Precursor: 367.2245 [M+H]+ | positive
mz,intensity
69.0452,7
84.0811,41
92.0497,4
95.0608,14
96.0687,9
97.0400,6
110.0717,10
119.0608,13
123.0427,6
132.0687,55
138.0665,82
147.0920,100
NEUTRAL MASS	366.2168
FORMULA	C20H26N6O
FRAGMENTS	147.0920 C9H11N2+; 138.0665 C6H8N3O+; 132.0687 C8H8N2+; 95.0608 C5H7N2+; 84.0811 C5H10N+
DIAGNOSTIC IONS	84.0811 = tetrahydropyridinium (piperidine type)
RDBE	11
SMILES	CCc1nc2ccccc2n1C1CCN(C(=O)Nc2cn(C)nc2C)CC1
INSTRUMENT	Bruker timsTOF Pro 2
COLLISION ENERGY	60 eV
CCS	195.1
